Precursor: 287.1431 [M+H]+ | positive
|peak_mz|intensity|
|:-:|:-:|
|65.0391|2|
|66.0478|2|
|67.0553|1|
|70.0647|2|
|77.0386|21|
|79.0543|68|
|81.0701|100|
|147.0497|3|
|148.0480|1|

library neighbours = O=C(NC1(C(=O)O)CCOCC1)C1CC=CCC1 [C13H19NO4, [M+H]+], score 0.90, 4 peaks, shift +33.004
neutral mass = 286.1351
candidate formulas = C11H16F2N6O (+1.6 ppm), C13H22N2O3S (+2.5 ppm), C11H24F2N2S2 (+3.2 ppm), C10H20F2N2O5 (+6.3 ppm); 26 CHNOPSFCl formulas within 10 ppm
formula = C13H22N2O3S
smiles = C#CC(NC(=O)NCC1CCS(=O)(=O)CC1)C(C)C
name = 1-[(1,1-dioxo-1lambda6-thian-4-yl)methyl]-3-(4-methylpent-1-yn-3-yl)urea
instrument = Bruker timsTOF Pro 2
collision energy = 60 eV
ccs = 167.2
